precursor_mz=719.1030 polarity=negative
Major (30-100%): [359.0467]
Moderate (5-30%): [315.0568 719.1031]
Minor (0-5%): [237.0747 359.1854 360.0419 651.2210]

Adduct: [2M-H]-
Neutral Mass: 360.0547
Formula: C14H17ClN2O5S
Instrument: Bruker timsTOF Pro 2
Collision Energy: 20 eV
Ccs: 257.8
